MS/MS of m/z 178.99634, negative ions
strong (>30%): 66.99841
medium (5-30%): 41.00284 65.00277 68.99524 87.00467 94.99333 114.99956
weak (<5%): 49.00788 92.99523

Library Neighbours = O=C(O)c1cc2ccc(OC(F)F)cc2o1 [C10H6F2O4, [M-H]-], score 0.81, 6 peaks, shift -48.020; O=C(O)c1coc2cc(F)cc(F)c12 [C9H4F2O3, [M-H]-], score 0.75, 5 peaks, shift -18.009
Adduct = [M-H]-
Candidate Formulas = C6H3F3O3 (+1.0 ppm), C12H4S (+1.4 ppm), C4H8N2O2S2 (+5.0 ppm), C9H5FOS (-5.0 ppm)
Formula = C6H3F3O3
Smiles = O=C(O)c1ccc(C(F)(F)F)o1
Instrument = Orbitrap ID-X
Collision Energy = 60% (normalized)
